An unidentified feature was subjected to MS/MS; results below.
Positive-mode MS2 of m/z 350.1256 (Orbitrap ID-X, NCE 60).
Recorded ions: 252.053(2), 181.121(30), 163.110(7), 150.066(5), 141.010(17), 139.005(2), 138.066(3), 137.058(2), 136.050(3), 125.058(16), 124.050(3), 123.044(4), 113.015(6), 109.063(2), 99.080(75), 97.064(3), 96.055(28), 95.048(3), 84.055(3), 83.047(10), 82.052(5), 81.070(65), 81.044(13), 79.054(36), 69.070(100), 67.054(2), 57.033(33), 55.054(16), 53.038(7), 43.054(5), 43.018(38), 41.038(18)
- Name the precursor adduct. [M+H]+
- Mass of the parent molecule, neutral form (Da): 349.1193
- Formula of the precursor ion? C17H21ClN3O3+
- Label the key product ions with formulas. 181.121 C9H15N3O+, 99.080 C6H11O+, 96.055 C4H6N3+, 81.070 C6H9+, 79.054 C6H7+, 69.070 C5H9+, 57.033 C3H5O+, 43.018 C2H3O+
- State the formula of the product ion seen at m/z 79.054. C6H7+
- Loss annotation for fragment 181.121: C8H6ClO2
- Elemental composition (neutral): C17H20ClN3O3
- double_bond_equivalents: 9
- Predicted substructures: amide, benzene ring, pyrazole, aryl chloride
- Proposed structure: C1CC(Cn2cc(NC(=O)COc3ccc(Cl)cc3)cn2)CCO1
